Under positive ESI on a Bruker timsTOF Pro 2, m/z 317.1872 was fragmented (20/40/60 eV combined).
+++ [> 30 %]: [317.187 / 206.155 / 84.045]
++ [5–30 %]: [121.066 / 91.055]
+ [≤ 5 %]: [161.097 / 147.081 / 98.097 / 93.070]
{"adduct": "[M+H]+", "neutral_mass": "316.1787", "precursor_ion": "C18H25N2O3+", "fragments": "206.155 C13H20NO+; 121.066 C8H9O+; 84.045 C4H6NO+", "diagnostic_ions": "91.055 = benzyl/tropylium", "formula": "C18H24N2O3", "rdbe": "8", "groups": "amide; lactam; methoxy; benzene ring; piperidine", "smiles": "COc1ccccc1CC1CCN(C(=O)C2CCC(=O)N2)CC1", "name": "5-{4-[(2-methoxyphenyl)methyl]piperidine-1-carbonyl}pyrrolidin-2-one"}
